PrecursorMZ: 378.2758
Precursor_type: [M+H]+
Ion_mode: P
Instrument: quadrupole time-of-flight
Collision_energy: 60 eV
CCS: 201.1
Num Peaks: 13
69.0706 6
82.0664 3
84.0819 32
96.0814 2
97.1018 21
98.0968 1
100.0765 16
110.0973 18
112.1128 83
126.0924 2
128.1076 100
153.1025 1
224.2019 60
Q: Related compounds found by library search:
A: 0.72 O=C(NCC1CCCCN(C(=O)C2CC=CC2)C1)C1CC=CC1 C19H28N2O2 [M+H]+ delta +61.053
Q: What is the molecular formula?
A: C21H35N3O3
Q: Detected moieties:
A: tertiary amine, piperidine
Q: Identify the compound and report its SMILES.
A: C1CCCC(OCCN2CCCCC2c2nnc(C3CCOCC3)o2)CC1
Q: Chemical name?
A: 1-[2-(cycloheptyloxy)ethyl]-2-[5-(oxan-4-yl)-1,3,4-oxadiazol-2-yl]piperidine
